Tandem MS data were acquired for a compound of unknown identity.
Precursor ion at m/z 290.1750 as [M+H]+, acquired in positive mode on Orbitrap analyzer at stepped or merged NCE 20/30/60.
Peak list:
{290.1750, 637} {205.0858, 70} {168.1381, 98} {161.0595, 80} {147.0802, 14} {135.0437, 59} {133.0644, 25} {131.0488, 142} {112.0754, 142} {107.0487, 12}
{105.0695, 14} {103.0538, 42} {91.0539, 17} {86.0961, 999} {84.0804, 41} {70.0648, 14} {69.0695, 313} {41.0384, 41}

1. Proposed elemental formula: C17H23NO3
2. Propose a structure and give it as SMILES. N1(C(=O)CCCCc2ccc3c(c2)OCO3)CCCCC1
3. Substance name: Tetrahydropiperine
